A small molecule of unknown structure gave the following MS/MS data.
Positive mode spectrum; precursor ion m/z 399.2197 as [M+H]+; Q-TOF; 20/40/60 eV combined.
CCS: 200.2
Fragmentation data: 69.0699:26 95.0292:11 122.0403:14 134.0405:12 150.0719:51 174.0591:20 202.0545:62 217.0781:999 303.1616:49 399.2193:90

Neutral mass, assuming [M+H]+: 399.2197 - 1.0073 = 398.2124 Da.
Even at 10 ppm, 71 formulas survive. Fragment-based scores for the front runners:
C22H27FN4O2 +1.6 ppm, 100%
C20H32FN2O3P -2.6 ppm, 100%
C17H28ClFN8 +3.7 ppm, 96%
C15H24F2N10O +5.4 ppm, 100%
Explained-intensity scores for C22H27FN4O2 and C15H24F2N10O are indistinguishable; the molecular formula is C22H27FN4O2 (+1.6 ppm, RDBE 11).
Diagnostic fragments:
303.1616 C16H20FN4O+, loss of C6H8O
217.0781 C12H10FN2O+, loss of C10H18N2O
202.0545 C11H7FN2O+, loss of C11H21N2O
Portions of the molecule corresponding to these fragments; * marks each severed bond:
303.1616 *N1CCN(C(=O)c2cnn(-c3ccc(F)cc3)c2CC)CC1
217.0781 *C(=O)c1cnn(-c2ccc(F)cc2)c1CC
202.0545 *Cc1c(C(*)=O)cnn1-c1ccc(F)cc1
Compound: CCc1c(C(=O)N2CCN(C(=O)C3CCCC3)CC2)cnn1-c1ccc(F)cc1; Formula: C22H27FN4O2
